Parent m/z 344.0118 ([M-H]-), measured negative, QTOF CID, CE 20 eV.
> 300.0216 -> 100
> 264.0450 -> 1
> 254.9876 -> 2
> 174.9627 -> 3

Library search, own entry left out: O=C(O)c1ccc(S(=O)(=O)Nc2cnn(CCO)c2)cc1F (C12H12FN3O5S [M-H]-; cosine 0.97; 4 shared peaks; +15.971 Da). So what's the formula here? C12H12ClN3O5S. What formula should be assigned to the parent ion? C12H11ClN3O5S-. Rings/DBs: 8. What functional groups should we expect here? carboxylic acid; alcohol; sulfonamide; benzene ring; pyrazole; aryl chloride. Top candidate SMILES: O=C(O)c1ccc(S(=O)(=O)Nc2cnn(CCO)c2)cc1Cl.
